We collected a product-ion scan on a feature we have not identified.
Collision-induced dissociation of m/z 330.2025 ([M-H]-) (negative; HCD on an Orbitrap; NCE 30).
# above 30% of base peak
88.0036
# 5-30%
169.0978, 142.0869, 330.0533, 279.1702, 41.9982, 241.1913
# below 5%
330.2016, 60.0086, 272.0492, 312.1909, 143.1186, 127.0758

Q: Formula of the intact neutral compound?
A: C15H29N3O5
Q: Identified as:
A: Marimastat
Q: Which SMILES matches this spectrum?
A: CNC(=O)C(NC(=O)C(CC(C)C)C(O)C(=O)NO)C(C)(C)C
